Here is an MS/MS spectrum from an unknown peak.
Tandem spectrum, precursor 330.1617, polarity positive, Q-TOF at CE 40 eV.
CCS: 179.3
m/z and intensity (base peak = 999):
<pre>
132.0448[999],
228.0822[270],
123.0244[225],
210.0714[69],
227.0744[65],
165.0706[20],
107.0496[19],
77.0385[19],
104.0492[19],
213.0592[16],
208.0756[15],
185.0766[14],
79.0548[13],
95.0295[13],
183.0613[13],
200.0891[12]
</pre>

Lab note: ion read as [M+H]+, so M = 330.1617 - 1.0073 = 329.1544 Da.
Taking C18H20FN3O2 from the 39 candidates at 10 ppm (+1.4 ppm error, RDBE 10).
Working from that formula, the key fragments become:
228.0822 C14H11FNO+, loss of C4H10N2O
227.0744 C14H10FNO+, loss of C4H11N2O
210.0714 C14H9FN+, loss of C4H12N2O2
132.0448 C8H6NO+, loss of C10H15FN2O
123.0244 C7H4FO+, loss of C11H17N3O
Which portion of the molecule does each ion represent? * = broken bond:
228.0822 *Cc1cccc(NC(=O)c2ccc(F)cc2)c1
227.0744 *Cc1cccc(NC(=O)c2ccc(F)cc2)c1
123.0244 *C(=O)c1ccc(F)cc1
The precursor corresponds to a C18H20FN3O2 species with structure CC(C)NC(=O)NCc1cccc(NC(=O)c2ccc(F)cc2)c1.
